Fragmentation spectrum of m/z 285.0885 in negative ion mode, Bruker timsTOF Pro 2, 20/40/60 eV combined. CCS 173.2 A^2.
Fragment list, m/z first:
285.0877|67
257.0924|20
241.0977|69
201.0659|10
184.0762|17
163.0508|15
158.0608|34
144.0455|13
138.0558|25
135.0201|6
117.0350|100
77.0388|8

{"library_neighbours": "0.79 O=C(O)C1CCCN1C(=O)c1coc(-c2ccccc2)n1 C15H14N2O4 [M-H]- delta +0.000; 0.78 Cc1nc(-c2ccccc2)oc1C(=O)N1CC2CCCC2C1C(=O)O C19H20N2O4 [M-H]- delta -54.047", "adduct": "[M-H]-", "neutral_mass": "286.0954", "formula": "C15H14N2O4", "fragments": "257.0924 C14H13N2O3-; 241.0977 C14H13N2O2-; 163.0508 C8H7N2O2-", "groups": "carboxylic acid, amide, benzene ring", "smiles": "C1(N(CC(=O)O)C(=O)c2coc(-c3ccccc3)n2)CC1"}
